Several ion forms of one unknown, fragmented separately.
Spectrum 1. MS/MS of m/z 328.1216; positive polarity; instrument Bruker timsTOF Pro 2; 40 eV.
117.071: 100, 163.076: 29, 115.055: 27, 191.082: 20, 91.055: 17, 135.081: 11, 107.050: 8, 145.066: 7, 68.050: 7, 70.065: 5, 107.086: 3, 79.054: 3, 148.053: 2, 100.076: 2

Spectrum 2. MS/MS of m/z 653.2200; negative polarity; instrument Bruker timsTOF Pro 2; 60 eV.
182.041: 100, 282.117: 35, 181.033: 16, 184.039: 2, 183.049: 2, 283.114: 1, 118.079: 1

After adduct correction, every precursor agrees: 327.1143 from 328.1216 as [M+H]+, 327.1136 from 653.2200 as [2M-H]-.
1. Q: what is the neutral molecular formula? C15H21NO5S
2. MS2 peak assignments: from the [M+H]+ precursor, 163.076 C10H11O2+; 145.066 C10H9O+; 135.081 C9H11O+; 117.071 C9H9+; 115.055 C9H7+
3. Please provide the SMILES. COC1CCN(S(=O)(=O)c2ccc(C(C)(C)C(=O)O)cc2)C1
